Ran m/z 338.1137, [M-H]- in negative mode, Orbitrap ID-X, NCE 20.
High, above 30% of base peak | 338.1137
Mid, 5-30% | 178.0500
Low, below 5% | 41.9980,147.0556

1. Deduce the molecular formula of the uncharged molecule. C18H17N3O4
2. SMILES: COC(=O)c1ccc(C(=O)NCc2ccc(-c3ccnn3C)o2)cc1
